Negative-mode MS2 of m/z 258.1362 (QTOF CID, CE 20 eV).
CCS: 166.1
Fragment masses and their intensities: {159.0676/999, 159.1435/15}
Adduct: [M-H]-
Candidate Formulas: C13H17N5O (+0.6 ppm), C10H18FN5O2 (-3.8 ppm), C11H22N3O2P (-5.7 ppm), C12H21NO5 (+5.8 ppm), C12H22ClN3O (-6.4 ppm); 8 CHNOPSFCl formulas within 10 ppm
Formula: C13H17N5O
Fragments: 159.0676 C8H7N4-
Smiles: CC(C)CNC(=O)Nc1ccc(-n2cccn2)nc1
